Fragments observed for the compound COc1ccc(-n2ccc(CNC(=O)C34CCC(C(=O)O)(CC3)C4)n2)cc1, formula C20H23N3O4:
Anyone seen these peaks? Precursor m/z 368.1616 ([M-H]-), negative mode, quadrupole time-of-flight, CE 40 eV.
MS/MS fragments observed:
<productMz>107.039 131.037 146.060 158.049 160.063 172.064 173.072 186.068 187.075 214.061 216.115 324.172 368.162</productMz>
<intensity>0.09 0.10 0.04 1.00 0.04 0.05 0.13 0.11 0.08 0.16 0.03 0.17 0.28</intensity>
Collision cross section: 194.1
